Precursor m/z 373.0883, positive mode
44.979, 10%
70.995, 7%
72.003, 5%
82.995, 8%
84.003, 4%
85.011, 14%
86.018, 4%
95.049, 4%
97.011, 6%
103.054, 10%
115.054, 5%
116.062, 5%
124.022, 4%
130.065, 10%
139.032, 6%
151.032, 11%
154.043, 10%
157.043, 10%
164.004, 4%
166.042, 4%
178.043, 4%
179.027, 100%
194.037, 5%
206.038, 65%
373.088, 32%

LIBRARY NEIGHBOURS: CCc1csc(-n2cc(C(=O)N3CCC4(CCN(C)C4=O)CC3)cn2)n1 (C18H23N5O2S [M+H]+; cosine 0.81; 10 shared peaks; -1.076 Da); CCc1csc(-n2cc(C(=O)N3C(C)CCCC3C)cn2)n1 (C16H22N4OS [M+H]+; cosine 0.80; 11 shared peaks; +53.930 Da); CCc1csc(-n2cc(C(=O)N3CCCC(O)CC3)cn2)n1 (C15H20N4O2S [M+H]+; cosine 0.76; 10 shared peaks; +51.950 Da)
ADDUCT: [M+H]+
CANDIDATE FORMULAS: C17H17N4O2PS (+0.1 ppm), C24H9FN4 (-0.3 ppm), C18H17ClN4OS (-0.4 ppm), C11H19ClF5N2O2P (+4.7 ppm), C10H21ClF3N2O5P (-5.0 ppm); 80 CHNOPSFCl formulas within 5 ppm
FORMULA: C18H17ClN4OS
PRECURSOR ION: C18H18ClN4OS+
FRAGMENTS: 206.038 C9H8N3OS+; 130.065 C9H8N+; 103.054 C8H7+
SMILES: CCc1csc(-n2cc(C(=O)N3CCc4c(Cl)cccc4C3)cn2)n1
INSTRUMENT: Orbitrap ID-X, MSn scans merged into one pseudo-MS2
COLLISION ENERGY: stepped or merged NCE 20/40/45/60
